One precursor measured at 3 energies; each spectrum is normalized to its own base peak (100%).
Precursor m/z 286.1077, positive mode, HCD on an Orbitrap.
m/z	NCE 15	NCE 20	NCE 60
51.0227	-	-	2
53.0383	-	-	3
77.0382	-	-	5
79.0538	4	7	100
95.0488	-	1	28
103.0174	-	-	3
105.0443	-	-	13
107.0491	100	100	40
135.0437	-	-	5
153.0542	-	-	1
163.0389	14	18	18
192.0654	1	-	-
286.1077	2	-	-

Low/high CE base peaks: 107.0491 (C7H7O+) / 79.0538 (C6H7+).
1. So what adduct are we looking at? [M+H-H2O]+
2. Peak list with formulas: 163.0389 C9H7O3+, 107.0491 C7H7O+, 95.0488 C6H7O+, 79.0538 C6H7+
3. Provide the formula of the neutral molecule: C16H17NO5
4. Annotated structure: C(CC(O)c1ccco1)NC(=O)c1ccc(C(=O)OC)cc1
